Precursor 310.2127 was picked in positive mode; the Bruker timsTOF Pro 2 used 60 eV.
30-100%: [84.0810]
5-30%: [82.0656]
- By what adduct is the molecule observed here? [M+H]+
- Formulas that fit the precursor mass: C16H27N3O3 (+0.6 ppm), C13H28FN3O4 (-3.1 ppm), C11H28ClN7O (+3.4 ppm), C14H32NO4P (-4.8 ppm); 14 CHNOPSFCl formulas within 10 ppm
- From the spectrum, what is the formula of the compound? C16H27N3O3
- Sum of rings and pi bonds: 5
- Assigned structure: COC(C(=O)N1CCN(C(=O)C2CCCN2C)CC1)C1CC1
